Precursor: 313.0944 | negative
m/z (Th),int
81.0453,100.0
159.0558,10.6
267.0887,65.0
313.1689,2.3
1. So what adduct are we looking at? [M+HCOO]-
2. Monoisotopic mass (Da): 268.0960
3. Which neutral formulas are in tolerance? C14H12N4O2 (+0.6 ppm), C10H17FO7 (+1.4 ppm), C8H18Cl2N6 (-3.0 ppm), C9H13ClN8 (+3.8 ppm); 10 CHNOPSFCl formulas within 5 ppm
4. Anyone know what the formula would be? C14H12N4O2
5. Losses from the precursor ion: CH2O2 (formic acid from the adduct) to 267.0887
6. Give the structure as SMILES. Cc1[nH]ncc1C(=O)Nc1cccc(-c2cnco2)c1
7. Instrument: Orbitrap ID-X
8. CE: NCE 30%
